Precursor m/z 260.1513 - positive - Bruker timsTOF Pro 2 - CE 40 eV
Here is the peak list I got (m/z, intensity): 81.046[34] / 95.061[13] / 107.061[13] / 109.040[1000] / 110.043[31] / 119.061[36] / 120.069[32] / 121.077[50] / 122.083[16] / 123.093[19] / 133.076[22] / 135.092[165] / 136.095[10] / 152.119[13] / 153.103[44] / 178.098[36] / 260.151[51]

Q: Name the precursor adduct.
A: [M+H]+
Q: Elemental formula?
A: C13H17N5O
Q: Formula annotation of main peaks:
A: 178.098 C9H12N3O+; 135.092 C8H11N2+; 121.077 C7H9N2+; 119.061 C7H7N2+; 109.040 C5H5N2O+
Q: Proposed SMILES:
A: n1(C)cc(C(=O)NCC2CCc3nccn3C2)cn1
Q: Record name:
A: N-({5H,6H,7H,8H-imidazo[1,2-a]pyridin-6-yl}methyl)-1-methyl-1H-pyrazole-4-carboxamide
